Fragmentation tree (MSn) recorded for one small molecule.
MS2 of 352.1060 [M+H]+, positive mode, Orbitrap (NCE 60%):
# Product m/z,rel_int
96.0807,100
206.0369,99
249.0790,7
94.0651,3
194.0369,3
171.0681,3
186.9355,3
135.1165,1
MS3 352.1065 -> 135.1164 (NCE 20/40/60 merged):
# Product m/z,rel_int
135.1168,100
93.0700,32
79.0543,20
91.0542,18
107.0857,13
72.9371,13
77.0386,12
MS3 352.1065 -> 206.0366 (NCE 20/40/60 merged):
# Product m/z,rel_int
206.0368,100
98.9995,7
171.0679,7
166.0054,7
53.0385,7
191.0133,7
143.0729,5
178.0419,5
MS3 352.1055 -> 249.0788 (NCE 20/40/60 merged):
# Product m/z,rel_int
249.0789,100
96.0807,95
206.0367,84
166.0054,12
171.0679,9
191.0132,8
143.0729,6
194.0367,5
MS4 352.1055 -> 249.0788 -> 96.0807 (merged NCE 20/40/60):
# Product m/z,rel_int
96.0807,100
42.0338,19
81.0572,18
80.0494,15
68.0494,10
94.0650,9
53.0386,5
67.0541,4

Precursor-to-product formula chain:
C16H19ClN3O4+ -(C5H10N2O3)-> C11H9ClNO+
C16H19ClN3O4+ -(C3H5NO3)-> C13H14ClN2O+ -(C7H4ClNO)-> C6H10N+
Molecular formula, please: C16H18ClN3O4
Top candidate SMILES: O=C(O)CNC(=O)CN1CCC(c2nc3cc(Cl)ccc3o2)CC1
